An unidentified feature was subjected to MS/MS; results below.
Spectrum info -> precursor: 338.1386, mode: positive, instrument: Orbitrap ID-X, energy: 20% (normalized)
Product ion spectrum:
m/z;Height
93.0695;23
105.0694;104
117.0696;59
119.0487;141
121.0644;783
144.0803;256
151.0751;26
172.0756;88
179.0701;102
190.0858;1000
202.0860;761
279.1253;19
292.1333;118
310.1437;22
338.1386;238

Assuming [M+H]+, what neutral mass results? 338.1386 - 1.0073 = 337.1313 Da.
Accurate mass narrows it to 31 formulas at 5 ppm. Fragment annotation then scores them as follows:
C20H19NO4 -0.3 ppm, 100%
C10H17F2N7O4 +0.9 ppm, 100%
C13H19N7O2S -2.3 ppm, 100%
Tied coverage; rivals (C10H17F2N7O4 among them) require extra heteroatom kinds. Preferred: C20H19NO4, -0.3 ppm, RDBE 12.
Main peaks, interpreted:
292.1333 C19H18NO2+, loss of formic acid (or H2O + CO) (CH2O2)
202.0860 C12H12NO2+, loss of C8H8O2
190.0858 C11H12NO2+, loss of C9H8O2
179.0701 C10H11O3+, loss of C10H9NO
172.0756 C11H10NO+, loss of C9H10O3
144.0803 C10H10N+, loss of C10H10O4
121.0644 C8H9O+, loss of C12H11NO3
119.0487 C8H7O+, loss of C12H13NO3
105.0694 C8H9+, loss of C12H11NO4
Confirmed: Cc1ccc(-c2cc(COC(=O)COc3ccccc3C)no2)cc1 (C20H19NO4).
